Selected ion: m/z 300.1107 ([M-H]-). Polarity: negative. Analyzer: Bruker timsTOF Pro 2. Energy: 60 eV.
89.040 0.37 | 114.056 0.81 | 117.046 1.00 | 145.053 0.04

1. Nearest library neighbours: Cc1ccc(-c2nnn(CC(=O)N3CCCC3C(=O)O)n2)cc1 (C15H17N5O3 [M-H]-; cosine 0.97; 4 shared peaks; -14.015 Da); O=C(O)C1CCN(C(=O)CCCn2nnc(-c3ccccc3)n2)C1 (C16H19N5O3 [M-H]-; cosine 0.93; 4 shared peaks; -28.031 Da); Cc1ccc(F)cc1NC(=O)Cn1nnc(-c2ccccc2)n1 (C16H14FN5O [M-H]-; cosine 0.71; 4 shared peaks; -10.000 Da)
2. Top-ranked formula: C14H15N5O3
3. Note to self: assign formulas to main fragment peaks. 145.053 C7H5N4-, 114.056 C5H8NO2-
4. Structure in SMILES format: O=C(O)C1CCCN1C(=O)Cn1nnc(-c2ccccc2)n1
5. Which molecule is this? (2R)-1-[2-(5-phenyl-2H-1,2,3,4-tetrazol-2-yl)acetyl]pyrrolidine-2-carboxylic acid
